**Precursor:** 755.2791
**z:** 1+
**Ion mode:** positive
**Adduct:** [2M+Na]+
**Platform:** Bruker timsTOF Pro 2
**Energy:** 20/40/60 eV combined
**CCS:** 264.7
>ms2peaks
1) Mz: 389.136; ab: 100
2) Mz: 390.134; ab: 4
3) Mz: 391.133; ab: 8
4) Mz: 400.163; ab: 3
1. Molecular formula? C17H23ClN4O3
